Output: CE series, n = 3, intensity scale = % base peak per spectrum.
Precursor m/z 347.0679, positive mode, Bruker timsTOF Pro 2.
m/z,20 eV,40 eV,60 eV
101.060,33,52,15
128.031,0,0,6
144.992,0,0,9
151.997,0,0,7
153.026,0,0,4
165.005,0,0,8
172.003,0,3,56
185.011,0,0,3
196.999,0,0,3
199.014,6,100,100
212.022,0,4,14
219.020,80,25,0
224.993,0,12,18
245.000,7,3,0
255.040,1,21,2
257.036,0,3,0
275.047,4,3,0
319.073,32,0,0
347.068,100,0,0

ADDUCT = [M+H]+
FRAGMENTS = 319.073 C13H14F3N2O2S+, 255.040 C11H9F2N2OS+, 224.993 C9H3F2N2OS+, 101.060 C5H9O2+
FORMULA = C14H13F3N2O3S
SMILES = CC1OCCOC1C(=O)Nc1nc2c(C(F)(F)F)cccc2s1
